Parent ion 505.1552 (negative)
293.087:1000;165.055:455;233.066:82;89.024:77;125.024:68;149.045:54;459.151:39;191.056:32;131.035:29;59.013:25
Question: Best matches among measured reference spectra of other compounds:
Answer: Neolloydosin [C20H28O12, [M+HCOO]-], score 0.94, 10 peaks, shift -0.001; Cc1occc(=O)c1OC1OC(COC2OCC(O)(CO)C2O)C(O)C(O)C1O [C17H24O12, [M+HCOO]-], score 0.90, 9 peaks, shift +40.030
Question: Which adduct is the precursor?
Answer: [M+HCOO]-
Question: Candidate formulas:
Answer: C14H26F6N4O4S (-2.0 ppm), C20H28O12 (-2.3 ppm), C23H31Cl2FO4 (-2.9 ppm), C14H26F2N6O7S (+4.0 ppm); 143 CHNOPSFCl formulas within 5 ppm
Question: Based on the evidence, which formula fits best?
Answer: C20H28O12
Question: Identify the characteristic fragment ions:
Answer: 59.013 = acetate or sugar cross-ring ion
Question: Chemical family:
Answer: Organic oxygen compounds > Organooxygen compounds
Question: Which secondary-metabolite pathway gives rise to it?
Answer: Polyketides / Phloroglucinols / Acyl phloroglucinols
Question: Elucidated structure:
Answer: COc1ccc(C(C)=O)c(OC2OC(COC3OCC(O)(CO)C3O)C(O)C(O)C2O)c1
Question: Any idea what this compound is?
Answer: Apiopaeonoside
Question: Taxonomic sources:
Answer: Paeonia suffruticosa
Question: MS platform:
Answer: Orbitrap ID-X
Question: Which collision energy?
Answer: NCE 20%
